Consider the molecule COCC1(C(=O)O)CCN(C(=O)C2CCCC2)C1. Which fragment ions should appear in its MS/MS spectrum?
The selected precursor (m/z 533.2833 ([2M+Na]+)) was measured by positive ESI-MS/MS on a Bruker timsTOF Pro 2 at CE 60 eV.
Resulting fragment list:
TALL (> 30 %): m/z 278.135 [C13H21NNaO4+]
MEDIUM (5–30 %): m/z 164.086 / 99.079 [C6H11O+] / 182.075
